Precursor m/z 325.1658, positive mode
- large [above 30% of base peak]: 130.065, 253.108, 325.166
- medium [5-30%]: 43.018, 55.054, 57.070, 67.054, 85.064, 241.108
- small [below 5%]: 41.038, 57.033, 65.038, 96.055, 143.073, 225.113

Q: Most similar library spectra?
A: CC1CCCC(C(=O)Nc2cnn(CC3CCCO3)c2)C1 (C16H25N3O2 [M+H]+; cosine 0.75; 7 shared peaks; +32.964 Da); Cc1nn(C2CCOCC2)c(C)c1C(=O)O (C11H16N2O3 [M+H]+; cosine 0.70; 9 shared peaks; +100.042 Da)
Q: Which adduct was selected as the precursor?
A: [M+H]+
Q: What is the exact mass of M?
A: 324.1586
Q: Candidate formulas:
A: C10H21F5N4O2 (+0.2 ppm), C18H20N4O2 (-0.3 ppm), C13H23F3N4S (-3.2 ppm), C17H24O6 (+3.8 ppm), C11H17FN10O (+4.4 ppm); 18 CHNOPSFCl formulas within 5 ppm
Q: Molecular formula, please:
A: C18H20N4O2
Q: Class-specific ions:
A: 57.070 = butyl cation
Q: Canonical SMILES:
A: N(C(=O)Cn1ccc2ccccc21)c1cnn(C2CCOCC2)c1
Q: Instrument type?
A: Orbitrap ID-X
Q: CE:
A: NCE 20/30/60 merged
